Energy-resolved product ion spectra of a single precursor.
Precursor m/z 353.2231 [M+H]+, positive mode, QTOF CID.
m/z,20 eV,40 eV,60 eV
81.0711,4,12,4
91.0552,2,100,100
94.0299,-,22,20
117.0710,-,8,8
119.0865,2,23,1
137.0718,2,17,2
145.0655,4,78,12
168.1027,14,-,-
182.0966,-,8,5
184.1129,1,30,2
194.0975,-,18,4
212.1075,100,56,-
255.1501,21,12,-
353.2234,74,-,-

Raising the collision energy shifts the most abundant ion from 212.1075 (C14H14NO+) to 91.0552 (C7H7+).
Fragments	255.1501 C16H19N2O+; 212.1075 C14H14NO+; 194.0975 C14H12N+; 184.1129 C13H14N+; 168.1027 C9H14NO2+; 137.0718 C7H9N2O+; 119.0865 C9H11+; 94.0299 C5H4NO+
Formula	C22H28N2O2
Smiles	C(C)(Cc1ccccc1)n1cccc1C(=O)N1CCOCC12CCCC2
